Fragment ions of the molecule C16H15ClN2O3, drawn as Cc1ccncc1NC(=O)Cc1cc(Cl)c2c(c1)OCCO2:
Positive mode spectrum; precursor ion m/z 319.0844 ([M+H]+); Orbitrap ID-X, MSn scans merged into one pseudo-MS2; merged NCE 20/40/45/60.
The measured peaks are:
53.0386 9
65.0385 11
67.0416 10
79.0416 8
80.0494 15
82.0651 11
107.0603 36
109.0759 83
110.0600 10
135.0551 100
183.0208 16
319.0840 55
